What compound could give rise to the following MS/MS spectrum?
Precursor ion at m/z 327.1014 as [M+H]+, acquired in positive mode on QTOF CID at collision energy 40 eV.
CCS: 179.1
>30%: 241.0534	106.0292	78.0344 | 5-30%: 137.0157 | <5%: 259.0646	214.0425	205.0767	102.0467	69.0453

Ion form [M+H]+; neutral M computed as 327.1014 - 1.0073 = 326.0941.
Taking C17H15ClN4O from the 75 candidates at 10 ppm (+2.1 ppm error, RDBE 12).
Major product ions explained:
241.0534 C14H10ClN2+, loss of C3H6N2O
205.0767 C14H9N2+, loss of C3H7ClN2O
137.0157 C8H6Cl+, loss of C9H10N4O
106.0292 C6H4NO+, loss of C11H12ClN3
78.0344 C5H4N+, loss of C12H12ClN3O
Fragment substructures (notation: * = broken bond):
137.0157 *CC(*)c1ccc(Cl)cc1
106.0292 *C(=O)c1ccccn1
78.0344 *c1ccccn1
All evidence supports C17H15ClN4O with the connectivity O=C(NCC(c1ccc(Cl)cc1)n1ccnc1)c1ccccn1.
